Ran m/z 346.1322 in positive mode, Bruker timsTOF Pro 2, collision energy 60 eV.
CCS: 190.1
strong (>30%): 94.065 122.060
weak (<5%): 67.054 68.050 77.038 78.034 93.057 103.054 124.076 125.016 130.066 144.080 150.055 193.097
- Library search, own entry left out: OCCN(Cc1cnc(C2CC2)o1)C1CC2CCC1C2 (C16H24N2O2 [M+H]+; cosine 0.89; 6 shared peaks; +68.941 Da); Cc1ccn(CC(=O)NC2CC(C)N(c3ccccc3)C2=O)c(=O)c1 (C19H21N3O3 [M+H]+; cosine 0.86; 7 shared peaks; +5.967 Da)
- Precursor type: [M+H]+
- Calculate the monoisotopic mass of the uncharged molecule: 345.1244
- Provide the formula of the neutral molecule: C18H20ClN3O2
- Assign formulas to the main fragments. 193.097 C10H13N2O2+, 150.055 C8H8NO2+, 122.060 C7H8NO+, 94.065 C6H8N+, 78.034 C5H4N+
- SMILES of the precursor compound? Cc1nc(C2CC2)oc1C(=O)N1CCNCC1c1cccc(Cl)c1
